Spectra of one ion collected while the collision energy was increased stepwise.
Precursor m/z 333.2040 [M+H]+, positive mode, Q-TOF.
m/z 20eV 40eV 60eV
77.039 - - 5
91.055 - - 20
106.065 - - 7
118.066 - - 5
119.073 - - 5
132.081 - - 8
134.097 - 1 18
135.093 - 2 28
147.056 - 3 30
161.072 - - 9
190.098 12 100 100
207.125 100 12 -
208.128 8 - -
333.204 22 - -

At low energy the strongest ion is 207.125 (C10H15N4O+), but at high energy 190.098 (C10H12N3O+) outgrows it.
Annotated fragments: 207.125 C10H15N4O+, 190.098 C10H12N3O+, 147.056 C8H7N2O+, 135.093 C8H11N2+. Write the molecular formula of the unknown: C16H24N6O2. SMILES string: CC(C)(C)c1noc(CN2CCCC(c3cc(C(N)=O)[nH]n3)C2)n1.
